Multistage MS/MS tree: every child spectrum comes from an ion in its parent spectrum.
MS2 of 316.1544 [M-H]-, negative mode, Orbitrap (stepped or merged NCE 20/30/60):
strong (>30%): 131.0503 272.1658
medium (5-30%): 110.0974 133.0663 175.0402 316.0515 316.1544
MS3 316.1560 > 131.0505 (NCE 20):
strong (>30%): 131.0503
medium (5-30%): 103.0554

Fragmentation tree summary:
C18H22NO4- -(C9H15NO3)-> C9H7O-
Formula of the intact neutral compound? C18H23NO4. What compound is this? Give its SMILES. c1(C(CC(=O)N2CCC3(CCOCC3)C2)C(=O)O)ccccc1.
